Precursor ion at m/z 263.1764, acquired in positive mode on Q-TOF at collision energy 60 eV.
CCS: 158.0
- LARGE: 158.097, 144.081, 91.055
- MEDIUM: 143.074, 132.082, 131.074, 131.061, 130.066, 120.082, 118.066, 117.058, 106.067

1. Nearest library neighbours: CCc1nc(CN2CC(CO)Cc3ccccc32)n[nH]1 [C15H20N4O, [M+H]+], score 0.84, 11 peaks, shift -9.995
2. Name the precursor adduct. [M+H]+
3. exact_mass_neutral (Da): 262.1681
4. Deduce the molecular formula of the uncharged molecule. C15H22N2O2
5. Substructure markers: 91.055 = benzyl/tropylium
6. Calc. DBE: 6
7. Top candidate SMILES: CCC1CN(C)c2ccccc2CN1C(=O)COC
